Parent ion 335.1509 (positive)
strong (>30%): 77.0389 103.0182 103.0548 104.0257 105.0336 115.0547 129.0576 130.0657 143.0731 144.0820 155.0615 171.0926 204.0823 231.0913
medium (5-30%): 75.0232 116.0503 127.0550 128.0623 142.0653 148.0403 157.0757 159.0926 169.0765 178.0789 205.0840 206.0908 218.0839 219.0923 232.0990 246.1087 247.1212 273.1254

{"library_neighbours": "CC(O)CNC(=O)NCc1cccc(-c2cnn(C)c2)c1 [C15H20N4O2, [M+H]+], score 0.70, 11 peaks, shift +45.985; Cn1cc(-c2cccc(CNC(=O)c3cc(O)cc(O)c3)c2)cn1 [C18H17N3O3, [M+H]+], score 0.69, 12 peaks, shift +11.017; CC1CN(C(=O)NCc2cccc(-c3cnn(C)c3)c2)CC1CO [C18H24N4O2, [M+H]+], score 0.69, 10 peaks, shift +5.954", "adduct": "[M+H]+", "candidate_formulas": "C10H20FN8O2P (+1.6 ppm), C19H18N4O2 (+1.9 ppm), C10H21F3N4O5 (-8.3 ppm); 57 CHNOPSFCl formulas within 10 ppm", "formula": "C19H18N4O2", "precursor_ion": "C19H19N4O2+", "fragments": "171.0926 C11H11N2+; 159.0926 C10H11N2+; 157.0757 C10H9N2+; 155.0615 C10H7N2+; 148.0403 C8H6NO2+; 105.0336 C7H5O+; 103.0182 C7H3O+; 77.0389 C6H5+", "diagnostic_ions": "105.0336 = benzoyl; 77.0389 = phenyl", "smiles": "Cn1cc(-c2cccc(CNC(=O)c3ccc(C(N)=O)cc3)c2)cn1", "instrument": "Bruker timsTOF Pro 2", "collision_energy": "60 eV", "ccs": "173.9"}
